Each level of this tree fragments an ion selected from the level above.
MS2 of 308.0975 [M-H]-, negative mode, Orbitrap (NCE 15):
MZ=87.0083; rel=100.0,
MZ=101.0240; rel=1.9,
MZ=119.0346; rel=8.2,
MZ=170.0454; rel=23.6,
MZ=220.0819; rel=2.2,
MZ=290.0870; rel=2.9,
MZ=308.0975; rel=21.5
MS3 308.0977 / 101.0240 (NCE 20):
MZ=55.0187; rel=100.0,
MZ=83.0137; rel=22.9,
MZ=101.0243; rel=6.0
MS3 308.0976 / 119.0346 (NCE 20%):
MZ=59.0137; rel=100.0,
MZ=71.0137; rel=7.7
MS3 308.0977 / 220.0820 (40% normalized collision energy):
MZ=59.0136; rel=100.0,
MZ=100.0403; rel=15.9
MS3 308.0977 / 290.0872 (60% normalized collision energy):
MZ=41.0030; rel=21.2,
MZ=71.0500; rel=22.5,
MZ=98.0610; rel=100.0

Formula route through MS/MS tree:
C11H18NO9-, minus C7H13NO6 gives C4H5O3-
C11H18NO9-, minus C7H11NO5 gives C4H7O4-
C11H18NO9-, minus C3H4O3 gives C8H14NO6-
C11H18NO9-, minus H2O gives C11H16NO8-
1. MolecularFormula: C11H19NO9
2. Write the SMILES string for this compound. CC(=O)NC1C(O)CC(O)(C(=O)O)OC1C(O)C(O)CO
3. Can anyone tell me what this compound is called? N-acetylneuraminic acid
